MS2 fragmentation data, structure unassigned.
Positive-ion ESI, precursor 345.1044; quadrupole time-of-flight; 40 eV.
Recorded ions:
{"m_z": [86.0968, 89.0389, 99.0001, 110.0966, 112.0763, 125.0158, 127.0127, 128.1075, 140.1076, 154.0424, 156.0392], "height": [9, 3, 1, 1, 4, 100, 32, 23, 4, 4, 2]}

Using [M+H]+, the arithmetic 345.1044 - 1.0073 gives 344.0971 Da for M.
Accurate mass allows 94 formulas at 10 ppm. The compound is C15H21ClN2O3S (+2.9 ppm, 6 rings plus double bonds).
Fragment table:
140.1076 C8H14NO+, loss of C7H8ClNO2S
128.1075 C7H14NO+, loss of C8H8ClNO2S
125.0158 C7H6Cl+, loss of C8H16N2O3S; chlorobenzyl
112.0763 C6H10NO+, loss of C9H12ClNO2S
89.0389 C7H5+, loss of C8H17ClN2O3S
86.0968 C5H12N+, loss of C10H10ClNO3S
Fragmentation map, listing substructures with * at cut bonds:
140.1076 *CCC(=O)N1CCCCC1
128.1075 *CC(=O)N1CCCCC1
125.0158 *Cc1ccccc1Cl
112.0763 *C(=O)N1CCCCC1
The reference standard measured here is 1-(2-chlorophenyl)-N-[3-oxo-3-(piperidin-1-yl)propyl]methanesulfonamide, C15H21ClN2O3S, O=C(CCNS(=O)(=O)Cc1ccccc1Cl)N1CCCCC1.
